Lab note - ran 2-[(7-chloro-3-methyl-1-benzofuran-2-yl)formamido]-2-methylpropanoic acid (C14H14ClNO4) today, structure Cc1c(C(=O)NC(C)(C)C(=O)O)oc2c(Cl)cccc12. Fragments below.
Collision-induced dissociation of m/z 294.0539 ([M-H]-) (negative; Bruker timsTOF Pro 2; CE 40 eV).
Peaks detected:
- 167.0271 | 100 = C9H8ClO-
- 207.0577 | 39
- 137.0167 | 25 = C8H6Cl-
- 165.0115 | 25 = C9H6ClO-
- 193.0062 | 15 = C10H6ClO2-
- 131.0508 | 15 = C9H7O-
- 103.0566 | 10 = C8H7-
- 150.9965 | 8 = C8H4ClO-
CCS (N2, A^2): 172.4
